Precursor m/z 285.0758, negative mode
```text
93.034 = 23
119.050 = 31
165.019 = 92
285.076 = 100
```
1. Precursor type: [M-H]-
2. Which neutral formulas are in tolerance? C11H23ClO2S2 (+1.0 ppm), C16H14O5 (-3.7 ppm), C7H16FN4O5P (-4.0 ppm), C8H16ClFN4O4 (-4.7 ppm); 21 CHNOPSFCl formulas within 5 ppm
3. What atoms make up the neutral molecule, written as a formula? C16H14O5
4. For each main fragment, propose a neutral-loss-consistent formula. 165.019 C8H5O4-; 119.050 C8H7O-; 93.034 C6H5O-
5. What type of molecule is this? Flavonoids / O-methylated flavonoids
6. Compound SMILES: COc1cc(O)c2c(c1)OC(c1ccc(O)cc1)CC2=O
7. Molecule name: Sakuranetin
8. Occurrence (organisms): Piper crassinervium, Populus tremuloides, Artemisia campestris, Dodonaea viscosa and 51 more
9. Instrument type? Orbitrap ID-X
10. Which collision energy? NCE 20%
